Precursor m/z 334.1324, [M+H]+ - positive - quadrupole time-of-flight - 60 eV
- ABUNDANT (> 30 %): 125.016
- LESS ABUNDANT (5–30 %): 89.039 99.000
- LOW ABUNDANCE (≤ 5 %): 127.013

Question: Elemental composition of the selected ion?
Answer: C17H21ClN3O2+
Question: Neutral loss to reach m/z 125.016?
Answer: C10H15N3O2
Question: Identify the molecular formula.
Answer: C17H20ClN3O2
Question: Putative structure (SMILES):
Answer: Cn1cc(C2CCN(C(=O)COCc3ccccc3Cl)C2)cn1
Question: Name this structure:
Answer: 2-[(2-chlorophenyl)methoxy]-1-[3-(1-methyl-1H-pyrazol-4-yl)pyrrolidin-1-yl]ethan-1-one
